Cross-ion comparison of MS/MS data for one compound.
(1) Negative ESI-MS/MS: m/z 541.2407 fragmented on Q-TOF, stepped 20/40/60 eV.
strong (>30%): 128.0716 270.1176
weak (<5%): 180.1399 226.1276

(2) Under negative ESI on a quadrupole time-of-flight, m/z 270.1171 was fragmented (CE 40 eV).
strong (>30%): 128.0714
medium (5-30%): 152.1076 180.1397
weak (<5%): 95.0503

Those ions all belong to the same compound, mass 271.1240 from 541.2407 as [2M-H]-; 271.1244 from 270.1171 as [M-H]-.
1. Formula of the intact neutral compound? C13H21NO3S
2. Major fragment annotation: from the [2M-H]- precursor, 270.1176 C13H20NO3S-; 128.0716 C6H10NO2-
3. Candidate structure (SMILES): O=C(O)C1CCCCN1C(=O)CC1CCSCC1
4. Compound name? 1-[2-(thian-4-yl)acetyl]piperidine-2-carboxylic acid
